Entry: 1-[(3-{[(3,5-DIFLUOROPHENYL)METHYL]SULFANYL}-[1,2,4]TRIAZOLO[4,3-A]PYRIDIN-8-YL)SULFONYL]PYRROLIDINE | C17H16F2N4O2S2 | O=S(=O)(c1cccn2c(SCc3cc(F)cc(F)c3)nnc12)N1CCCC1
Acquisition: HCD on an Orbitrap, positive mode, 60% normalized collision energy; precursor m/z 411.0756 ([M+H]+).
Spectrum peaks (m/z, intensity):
+++ (above 30% of base peak) | 70.065	127.035
++ (5-30%) | 151.019	167.014	284.039	294.051
+ (below 5%) | 93.044
